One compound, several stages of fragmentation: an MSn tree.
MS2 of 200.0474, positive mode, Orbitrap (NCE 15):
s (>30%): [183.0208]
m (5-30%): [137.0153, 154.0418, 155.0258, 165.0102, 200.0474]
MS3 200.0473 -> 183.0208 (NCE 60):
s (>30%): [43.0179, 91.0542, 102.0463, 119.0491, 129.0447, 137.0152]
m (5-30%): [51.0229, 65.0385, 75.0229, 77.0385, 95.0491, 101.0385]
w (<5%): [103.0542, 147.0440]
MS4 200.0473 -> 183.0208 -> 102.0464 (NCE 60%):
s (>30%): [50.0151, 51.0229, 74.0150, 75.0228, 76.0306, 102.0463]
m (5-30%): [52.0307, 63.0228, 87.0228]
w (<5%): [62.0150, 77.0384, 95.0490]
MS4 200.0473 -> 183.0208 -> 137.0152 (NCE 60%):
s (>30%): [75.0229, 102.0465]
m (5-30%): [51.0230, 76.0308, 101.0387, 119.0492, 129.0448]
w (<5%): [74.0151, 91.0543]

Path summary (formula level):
C9H11ClNO2+ -(H3N)-> C9H8ClO2+ -(CH2ClO2)-> C8H6+
C9H11ClNO2+ -(H3N)-> C9H8ClO2+ -(CH2O2)-> C8H6Cl+
1. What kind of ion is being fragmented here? [M+H]+
2. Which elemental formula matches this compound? C9H10ClNO2
3. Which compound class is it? Organic acids and derivatives / Carboxylic acids and derivatives
4. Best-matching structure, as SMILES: CC(N)(C(=O)O)c1ccccc1Cl
5. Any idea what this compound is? 2-Amino-2-(2-chlorophenyl)propanoic acid
